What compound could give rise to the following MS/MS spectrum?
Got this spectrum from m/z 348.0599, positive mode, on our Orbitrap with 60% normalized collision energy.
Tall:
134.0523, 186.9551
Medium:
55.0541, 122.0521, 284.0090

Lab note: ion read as [M+H]+, so M = 348.0599 - 1.0073 = 347.0526 Da.
Elemental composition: C14H19BrFNO3, -1.8 ppm, RDBE 5.
Identify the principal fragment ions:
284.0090 C12H12BrFNO+, loss of C2H8O2
186.9551 C7H5BrF+, loss of C7H15NO3
134.0523 C9H7F+, loss of C5H13BrNO3
122.0521 C8H7F+, loss of C6H13BrNO3
55.0541 C4H7+, loss of C10H13BrFNO3
Correct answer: CC(O)(CN1CC(O)CC1CO)c1ccc(Br)cc1F with formula C14H19BrFNO3
